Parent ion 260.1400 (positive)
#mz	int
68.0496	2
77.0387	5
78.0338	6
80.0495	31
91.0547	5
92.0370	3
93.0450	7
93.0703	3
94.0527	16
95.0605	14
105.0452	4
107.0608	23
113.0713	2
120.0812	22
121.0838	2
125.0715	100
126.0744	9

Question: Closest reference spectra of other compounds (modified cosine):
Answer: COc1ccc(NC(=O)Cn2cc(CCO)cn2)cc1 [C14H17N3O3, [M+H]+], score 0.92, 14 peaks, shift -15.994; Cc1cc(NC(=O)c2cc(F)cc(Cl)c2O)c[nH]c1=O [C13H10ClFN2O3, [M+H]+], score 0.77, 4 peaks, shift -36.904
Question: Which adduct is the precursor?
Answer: [M+H]+
Question: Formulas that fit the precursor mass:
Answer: C11H18FN3O3 (-1.9 ppm), C14H17N3O2 (+2.5 ppm), C11H21ClF3N (+4.9 ppm), C9H18ClN7 (+5.8 ppm); 12 CHNOPSFCl formulas within 10 ppm
Question: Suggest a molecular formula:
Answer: C14H17N3O2
Question: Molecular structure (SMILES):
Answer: Cc1cccc(NC(=O)Cn2cc(CCO)cn2)c1
Question: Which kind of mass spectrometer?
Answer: Bruker timsTOF Pro 2
Question: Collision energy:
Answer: 40 eV
Question: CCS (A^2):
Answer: 164.3
